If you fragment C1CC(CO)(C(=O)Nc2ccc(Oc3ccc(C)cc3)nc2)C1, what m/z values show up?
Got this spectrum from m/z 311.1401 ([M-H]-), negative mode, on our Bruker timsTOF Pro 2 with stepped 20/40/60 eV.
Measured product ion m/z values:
# large (above 30% of base peak)
108.033 [C5H4N2O-] / 199.088 [C12H11N2O-]
# medium (5-30%)
281.130 [C17H17N2O2-] / 311.140 [C18H19N2O3-]
